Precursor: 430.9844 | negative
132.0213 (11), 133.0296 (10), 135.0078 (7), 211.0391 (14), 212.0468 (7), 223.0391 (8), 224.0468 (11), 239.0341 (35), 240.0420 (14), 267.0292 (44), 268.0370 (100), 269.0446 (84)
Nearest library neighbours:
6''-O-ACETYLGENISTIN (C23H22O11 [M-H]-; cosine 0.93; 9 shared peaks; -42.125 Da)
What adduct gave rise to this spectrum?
[M+Cl]-
Molecular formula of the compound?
C12H19Cl3O8
Formula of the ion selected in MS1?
C12H19Cl4O8-
Which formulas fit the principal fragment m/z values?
269.0446 C9H14ClO7-, 268.0370 C9H13ClO7-, 267.0292 C9H12ClO7-, 240.0420 C8H13ClO6-, 239.0341 C8H12ClO6-, 224.0468 C8H13ClO5-, 223.0391 C8H12ClO5-, 211.0391 C7H12ClO5-
RDB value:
2
What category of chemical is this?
Organic oxygen compounds > Organooxygen compounds > Carbohydrates and carbohydrate conjugates
Functional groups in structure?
alcohol
Propose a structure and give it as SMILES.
OCC1OC(OC2(CCl)OC(CCl)C(O)C2O)C(O)C(O)C1Cl
Identity:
Trichlorogalactosucrose
Which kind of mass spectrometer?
Orbitrap ID-X
Collision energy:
NCE 60
